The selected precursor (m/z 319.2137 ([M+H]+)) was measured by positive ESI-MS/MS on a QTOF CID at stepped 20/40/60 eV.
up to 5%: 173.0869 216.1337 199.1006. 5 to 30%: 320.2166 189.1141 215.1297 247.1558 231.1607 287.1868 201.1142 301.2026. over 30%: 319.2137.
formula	C17H26N4O2
smiles	CCc1nnc(N2CC(COC)OC(C)(C)C2)c(C#N)c1CC
